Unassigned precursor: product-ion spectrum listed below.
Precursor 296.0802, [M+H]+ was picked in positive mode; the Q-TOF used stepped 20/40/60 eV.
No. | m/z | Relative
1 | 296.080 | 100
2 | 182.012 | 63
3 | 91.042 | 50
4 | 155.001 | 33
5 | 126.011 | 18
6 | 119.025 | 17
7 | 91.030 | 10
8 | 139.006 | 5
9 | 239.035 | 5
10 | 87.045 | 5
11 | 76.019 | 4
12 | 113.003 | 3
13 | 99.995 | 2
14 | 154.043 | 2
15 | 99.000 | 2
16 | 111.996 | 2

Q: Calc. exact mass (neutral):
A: 295.0724
Q: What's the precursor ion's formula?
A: C13H15ClN3O3+
Q: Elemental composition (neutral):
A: C13H14ClN3O3
Q: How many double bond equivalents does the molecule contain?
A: 8
Q: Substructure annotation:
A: pyridine; aryl chloride
Q: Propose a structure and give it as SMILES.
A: CCOC1(c2nnc(-c3ccncc3Cl)o2)CCOC1
